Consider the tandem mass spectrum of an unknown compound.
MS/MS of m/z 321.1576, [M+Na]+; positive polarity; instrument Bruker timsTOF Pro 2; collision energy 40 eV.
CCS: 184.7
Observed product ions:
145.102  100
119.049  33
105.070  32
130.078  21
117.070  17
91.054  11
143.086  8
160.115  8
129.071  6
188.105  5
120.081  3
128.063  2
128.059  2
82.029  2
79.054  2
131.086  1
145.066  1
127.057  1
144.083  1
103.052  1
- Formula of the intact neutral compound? C18H22N2O2
- Translate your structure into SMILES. Cc1cccc(C2CCCN2C(=O)c2cc(C(C)C)on2)c1
